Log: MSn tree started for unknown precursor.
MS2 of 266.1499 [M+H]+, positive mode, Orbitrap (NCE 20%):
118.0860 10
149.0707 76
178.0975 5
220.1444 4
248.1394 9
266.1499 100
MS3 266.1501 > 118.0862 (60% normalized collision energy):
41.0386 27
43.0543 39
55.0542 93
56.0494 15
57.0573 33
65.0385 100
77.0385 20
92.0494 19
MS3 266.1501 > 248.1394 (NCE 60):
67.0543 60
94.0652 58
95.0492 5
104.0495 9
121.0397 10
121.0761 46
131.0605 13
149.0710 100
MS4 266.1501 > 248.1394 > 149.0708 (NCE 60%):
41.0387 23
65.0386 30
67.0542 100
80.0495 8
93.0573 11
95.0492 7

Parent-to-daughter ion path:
C13H20N3O3+ -(C8H8N2O)-> C5H12NO2+
C13H20N3O3+ -(H2O)-> C13H18N3O2+ -(C5H9NO)-> C8H9N2O+
Candidate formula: C13H19N3O3
In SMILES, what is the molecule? CC(C)c1ncncc1C(=O)NCC(C)(C)C(=O)O
